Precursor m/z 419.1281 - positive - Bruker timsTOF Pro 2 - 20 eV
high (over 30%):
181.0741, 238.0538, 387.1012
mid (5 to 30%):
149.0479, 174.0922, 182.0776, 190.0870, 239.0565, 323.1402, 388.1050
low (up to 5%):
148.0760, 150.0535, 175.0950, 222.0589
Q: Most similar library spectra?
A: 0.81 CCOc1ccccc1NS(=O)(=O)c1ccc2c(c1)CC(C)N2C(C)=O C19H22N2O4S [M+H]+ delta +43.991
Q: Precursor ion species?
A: [M+H]+
Q: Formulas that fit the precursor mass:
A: C14H23F4N4O2PS (-1.7 ppm), C20H22N2O6S (+2.3 ppm), C15H20ClFN6O5 (+9.7 ppm); 219 CHNOPSFCl formulas within 10 ppm
Q: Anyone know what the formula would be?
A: C20H22N2O6S
Q: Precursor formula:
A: C20H23N2O6S+
Q: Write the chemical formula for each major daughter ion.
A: 387.1012 C19H19N2O5S+; 238.0538 C11H12NO3S+; 174.0922 C11H12NO+; 149.0479 C8H7NO2+; 148.0760 C9H10NO+
Q: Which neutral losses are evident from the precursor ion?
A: CH4O (methanol) to 387.1012
Q: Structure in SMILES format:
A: COC(=O)c1ccc(C)c(NS(=O)(=O)c2ccc3c(c2)CC(C)N3C(C)=O)c1O
